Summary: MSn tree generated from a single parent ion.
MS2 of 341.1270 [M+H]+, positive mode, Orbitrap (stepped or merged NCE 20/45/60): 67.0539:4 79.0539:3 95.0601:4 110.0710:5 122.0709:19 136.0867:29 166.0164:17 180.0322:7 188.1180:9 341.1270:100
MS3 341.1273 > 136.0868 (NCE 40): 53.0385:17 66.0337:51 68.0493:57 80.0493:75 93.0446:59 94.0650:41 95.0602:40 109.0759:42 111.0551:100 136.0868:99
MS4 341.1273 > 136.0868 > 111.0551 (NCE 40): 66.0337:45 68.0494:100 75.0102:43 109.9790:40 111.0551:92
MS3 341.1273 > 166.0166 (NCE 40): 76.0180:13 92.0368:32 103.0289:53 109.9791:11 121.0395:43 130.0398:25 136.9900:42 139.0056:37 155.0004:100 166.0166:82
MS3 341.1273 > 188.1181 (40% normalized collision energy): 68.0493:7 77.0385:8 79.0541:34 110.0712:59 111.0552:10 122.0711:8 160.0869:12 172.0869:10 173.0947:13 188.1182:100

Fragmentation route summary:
C17H18ClN6+ -(C10H8ClN3)-> C7H10N3+
C17H18ClN6+ -(C10H13N3)-> C7H5ClN3+
C17H18ClN6+ -(C6H4ClN3)-> C11H14N3+
1. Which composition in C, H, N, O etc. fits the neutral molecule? C17H17ClN6
2. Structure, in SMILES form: Cc1ccnc(N2CC3CN(c4ncc(C#N)cc4Cl)CC3C2)n1
